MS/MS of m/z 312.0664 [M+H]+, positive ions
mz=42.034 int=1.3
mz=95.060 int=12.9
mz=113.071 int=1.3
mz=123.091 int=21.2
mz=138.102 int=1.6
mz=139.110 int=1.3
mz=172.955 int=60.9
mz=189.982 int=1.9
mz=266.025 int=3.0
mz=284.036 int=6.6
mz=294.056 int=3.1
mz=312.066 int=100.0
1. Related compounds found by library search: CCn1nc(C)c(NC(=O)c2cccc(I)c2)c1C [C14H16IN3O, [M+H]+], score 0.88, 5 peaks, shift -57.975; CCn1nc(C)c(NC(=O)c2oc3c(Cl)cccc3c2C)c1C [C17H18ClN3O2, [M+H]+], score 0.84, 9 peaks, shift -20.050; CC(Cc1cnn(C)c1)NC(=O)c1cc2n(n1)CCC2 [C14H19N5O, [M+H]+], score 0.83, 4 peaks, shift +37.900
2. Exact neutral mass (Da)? 311.0592
3. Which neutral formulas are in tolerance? C14H15Cl2N3O (-0.3 ppm), C7H16F3N3O3S2 (+1.9 ppm), C8H16ClF2NO7 (+2.5 ppm); 34 CHNOPSFCl formulas within 5 ppm
4. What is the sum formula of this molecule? C14H15Cl2N3O
5. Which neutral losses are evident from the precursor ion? H2O (water) to 294.056; C2H4 (ethylene) to 284.036
6. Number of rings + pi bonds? 8
7. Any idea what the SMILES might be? CCn1nc(C)c(NC(=O)c2c(Cl)cccc2Cl)c1C
8. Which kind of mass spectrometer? Orbitrap ID-X
9. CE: stepped or merged NCE 20/45/60
